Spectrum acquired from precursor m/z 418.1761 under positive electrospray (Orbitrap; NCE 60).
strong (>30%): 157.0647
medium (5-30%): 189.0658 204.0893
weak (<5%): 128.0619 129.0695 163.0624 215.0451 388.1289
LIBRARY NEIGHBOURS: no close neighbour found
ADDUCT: [M+H]+
FORMULA: C24H23N3O4
PRECURSOR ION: C24H24N3O4+
FRAGMENTS: 388.1289 C22H18N3O4+; 204.0893 C11H12N2O2+; 157.0647 C11H9O+; 128.0619 C10H8+
SMILES: COc1ccc(OC)c(-c2cc(C(=O)NCc3ccc(-c4ccoc4)cc3)n(C)n2)c1
